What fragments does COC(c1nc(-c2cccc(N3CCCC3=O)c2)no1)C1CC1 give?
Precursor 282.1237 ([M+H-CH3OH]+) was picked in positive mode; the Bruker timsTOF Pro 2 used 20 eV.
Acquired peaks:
282.1238	100
264.1136	20
254.1284	20
240.1129	8
228.0766	42
226.0958	6
214.0981	29
203.0817	3
202.0981	9
160.0743	3
81.0338	23
80.0498	4
